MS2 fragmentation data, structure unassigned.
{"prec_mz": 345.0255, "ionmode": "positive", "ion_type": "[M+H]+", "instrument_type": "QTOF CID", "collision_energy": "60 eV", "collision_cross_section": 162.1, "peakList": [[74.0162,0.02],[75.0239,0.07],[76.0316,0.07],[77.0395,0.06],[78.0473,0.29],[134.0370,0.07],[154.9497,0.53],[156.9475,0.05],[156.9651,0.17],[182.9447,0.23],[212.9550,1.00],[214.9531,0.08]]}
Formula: C13H14BrFN2O3
Groups: amide; tertiary amine; benzene ring; pyrrolidine; aryl bromide
Smiles: NC(=O)C1CC(F)CN1Cc1cc2c(cc1Br)OCO2
